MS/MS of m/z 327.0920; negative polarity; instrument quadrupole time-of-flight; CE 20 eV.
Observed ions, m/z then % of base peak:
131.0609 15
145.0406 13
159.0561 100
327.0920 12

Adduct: [M-H]-
Neutral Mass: 328.0994
Formula: C16H16N4O2S
Precursor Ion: C16H15N4O2S-
Fragments: 159.0561 C9H7N2O-; 145.0406 C8H5N2O-; 131.0609 C8H7N2-
Rdbe: 11
Smiles: Cc1nc(CNC(=O)Cn2c(=O)cnc3ccccc32)sc1C
